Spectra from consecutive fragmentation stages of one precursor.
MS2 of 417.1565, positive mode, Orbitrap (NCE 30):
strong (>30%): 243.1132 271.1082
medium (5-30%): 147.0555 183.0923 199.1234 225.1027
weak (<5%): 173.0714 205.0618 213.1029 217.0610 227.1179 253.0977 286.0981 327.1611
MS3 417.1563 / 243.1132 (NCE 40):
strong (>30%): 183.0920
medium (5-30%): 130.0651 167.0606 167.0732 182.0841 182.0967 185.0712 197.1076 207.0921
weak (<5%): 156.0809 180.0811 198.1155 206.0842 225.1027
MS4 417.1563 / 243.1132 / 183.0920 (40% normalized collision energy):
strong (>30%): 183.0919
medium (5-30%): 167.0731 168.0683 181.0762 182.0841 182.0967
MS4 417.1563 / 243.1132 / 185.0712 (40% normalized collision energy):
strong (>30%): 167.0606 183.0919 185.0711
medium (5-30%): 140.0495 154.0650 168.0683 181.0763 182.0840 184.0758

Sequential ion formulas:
C23H21N4O4+, minus C9H6N2O2 gives C14H15N2O2+, minus C2H4O2 gives C12H11N2+
C23H21N4O4+, minus C9H6N2O2 gives C14H15N2O2+, minus C3H6O gives C11H9N2O+
Adduct	[M+H-H2O]+
Formula	C23H22N4O5
Class	Diazanaphthalenes / Benzodiazines
Smiles	CC1(C)NC2N(C1=O)c1ccccc1C2(O)CC(C(=O)O)n1cnc2ccccc2c1=O
Name	Tryptoquivaline Q
